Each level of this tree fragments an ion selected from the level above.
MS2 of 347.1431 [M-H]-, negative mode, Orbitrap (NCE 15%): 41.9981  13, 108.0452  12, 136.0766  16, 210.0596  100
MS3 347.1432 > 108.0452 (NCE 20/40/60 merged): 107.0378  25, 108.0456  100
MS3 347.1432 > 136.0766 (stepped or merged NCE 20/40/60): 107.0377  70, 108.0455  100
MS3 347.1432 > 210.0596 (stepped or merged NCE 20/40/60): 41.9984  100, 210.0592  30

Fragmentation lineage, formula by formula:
C18H23N2O3S- -(C12H17NO2S)-> C6H6NO-
C18H23N2O3S- -(C10H13NO2S)-> C8H10NO-
C18H23N2O3S- -(C8H11NO)-> C10H12NO2S-
formula	C18H24N2O3S
smiles	CCOc1ccccc1NC(=O)NCCC(CCO)c1cccs1
